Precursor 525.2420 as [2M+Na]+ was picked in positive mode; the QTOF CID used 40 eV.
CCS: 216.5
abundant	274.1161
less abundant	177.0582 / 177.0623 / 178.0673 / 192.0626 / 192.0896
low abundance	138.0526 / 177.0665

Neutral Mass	251.1270
Formula	C12H17N3O3
Groups	carboxylic acid, amide, pyrrolidine, pyrazole
Smiles	Cc1cnn(CCC(=O)N2CCCC2C(=O)O)c1
